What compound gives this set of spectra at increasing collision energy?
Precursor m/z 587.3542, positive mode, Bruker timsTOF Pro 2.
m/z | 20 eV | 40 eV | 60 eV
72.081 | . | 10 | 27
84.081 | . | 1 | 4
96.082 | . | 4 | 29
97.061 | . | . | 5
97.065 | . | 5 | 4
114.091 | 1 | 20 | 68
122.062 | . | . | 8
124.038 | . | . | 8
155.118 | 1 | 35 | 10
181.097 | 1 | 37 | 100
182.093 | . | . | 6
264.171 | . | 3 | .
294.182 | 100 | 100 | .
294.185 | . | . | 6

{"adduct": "[2M+H]+", "fragments": "294.182 C15H24N3O3+, 155.118 C8H15N2O+, 96.082 C6H10N+, 72.081 C4H10N+", "formula": "C15H23N3O3", "smiles": "C=CC1OCCC1NC(=O)NCC1CC(=O)N(C2CC2)C1"}
